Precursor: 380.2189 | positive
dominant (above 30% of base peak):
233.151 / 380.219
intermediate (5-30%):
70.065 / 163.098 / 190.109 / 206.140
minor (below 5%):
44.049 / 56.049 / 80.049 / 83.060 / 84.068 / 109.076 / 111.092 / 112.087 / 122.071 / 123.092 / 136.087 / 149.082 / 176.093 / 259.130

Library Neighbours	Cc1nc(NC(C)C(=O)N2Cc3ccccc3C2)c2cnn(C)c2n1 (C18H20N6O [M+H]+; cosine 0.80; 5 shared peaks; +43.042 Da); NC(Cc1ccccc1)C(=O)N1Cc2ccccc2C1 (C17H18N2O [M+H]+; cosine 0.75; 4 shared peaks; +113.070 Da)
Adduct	[M+H]+
Candidate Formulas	C20H33N3S2 (+0.1 ppm), C20H25N7O (-1.1 ppm), C19H29F4NO2 (-4.8 ppm); 21 CHNOPSFCl formulas within 5 ppm
Formula	C20H25N7O
Precursor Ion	C20H26N7O+
Fragments	233.151 C11H17N6+; 206.140 C10H16N5+; 190.109 C9H12N5+
Smiles	CCc1ccc(NC(=O)N2CCN(c3cnn4c(CC)nnc4c3)CC2)cc1
Name	4-{3-ETHYL-[1,2,4]TRIAZOLO[4,3-B]PYRIDAZIN-7-YL}-N-(4-ETHYLPHENYL)PIPERAZINE-1-CARBOXAMIDE
Instrument	Orbitrap ID-X
Collision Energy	stepped or merged NCE 20/45/60
